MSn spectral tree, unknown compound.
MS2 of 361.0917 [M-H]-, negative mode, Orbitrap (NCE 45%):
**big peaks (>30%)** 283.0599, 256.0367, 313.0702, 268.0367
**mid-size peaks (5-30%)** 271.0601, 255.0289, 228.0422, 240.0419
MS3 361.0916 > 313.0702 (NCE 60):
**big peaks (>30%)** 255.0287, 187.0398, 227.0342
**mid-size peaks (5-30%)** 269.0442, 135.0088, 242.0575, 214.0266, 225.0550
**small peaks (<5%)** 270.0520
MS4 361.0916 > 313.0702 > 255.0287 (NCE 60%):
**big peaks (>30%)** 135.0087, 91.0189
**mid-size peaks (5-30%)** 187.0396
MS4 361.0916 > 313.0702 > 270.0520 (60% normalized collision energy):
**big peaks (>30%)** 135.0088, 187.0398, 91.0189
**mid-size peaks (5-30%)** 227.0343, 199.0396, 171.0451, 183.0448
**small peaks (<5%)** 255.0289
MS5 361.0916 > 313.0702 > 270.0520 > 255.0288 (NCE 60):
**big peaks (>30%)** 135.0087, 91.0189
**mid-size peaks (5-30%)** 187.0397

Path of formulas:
C18H17O8- -(CH4O2)-> C17H13O6- -(C3H6O)-> C14H7O5-
C18H17O8- -(CH4O2)-> C17H13O6- -(C2H3O)-> C15H10O5- -(CH3)-> C14H7O5-
- Write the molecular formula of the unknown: C18H18O8
- Exam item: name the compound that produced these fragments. Secosterigmatocystin
- Which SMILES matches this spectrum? COc1cc(O)c(C(CO)C(O)CO)c2oc3cccc(O)c3c(=O)c12
- Reported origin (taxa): Bipolaris sorokiniana, Aspergillus nidulans
